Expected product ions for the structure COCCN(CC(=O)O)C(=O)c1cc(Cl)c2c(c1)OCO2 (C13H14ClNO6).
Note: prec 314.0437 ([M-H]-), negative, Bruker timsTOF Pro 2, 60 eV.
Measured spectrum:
S [over 30%] | 159.033, 131.037, 125.988 [C6H3ClO-], 124.980 [C6H2ClO-], 89.003 [C6HO-]
M [5 to 30%] | 194.001 [C9H5ClNO2-], 180.023 [C9H7ClNO-], 179.986 [C8H3ClNO2-], 172.040 [C10H6NO2-], 164.998 [C8H4ClNO-], 144.047, 119.038, 118.031, 117.036, 117.022, 91.019 [C6H3O-]
Ion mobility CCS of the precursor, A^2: 177.1
